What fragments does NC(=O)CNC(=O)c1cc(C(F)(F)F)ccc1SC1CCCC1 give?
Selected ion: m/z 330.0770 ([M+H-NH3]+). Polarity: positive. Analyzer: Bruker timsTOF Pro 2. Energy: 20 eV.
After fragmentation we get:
{234.0198[100] "C9H7F3NOS+"|236.0171[6]|253.0500[10]|255.0450[56] "C13H10F3S+"|257.0399[4]|262.0140[3] "C10H7F3NO2S+"|273.0553[26] "C13H12F3OS+"|330.0781[7] "C15H15F3NO2S+"}
